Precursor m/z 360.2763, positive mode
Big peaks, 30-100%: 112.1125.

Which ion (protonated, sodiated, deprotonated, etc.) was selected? [M+H]+. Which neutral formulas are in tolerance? C20H33N5O (+1.4 ppm), C17H34FN5O2 (-1.8 ppm), C19H38ClN3O (-3.7 ppm), C19H37NO5 (+5.2 ppm); 9 CHNOPSFCl formulas within 10 ppm. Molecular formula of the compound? C20H33N5O. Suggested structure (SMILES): Cc1cc(NCCC2CCN(C(=O)CN3CCCCCC3)C2)nc(C)n1. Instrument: Bruker timsTOF Pro 2. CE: 40 eV. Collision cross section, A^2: 187.5.
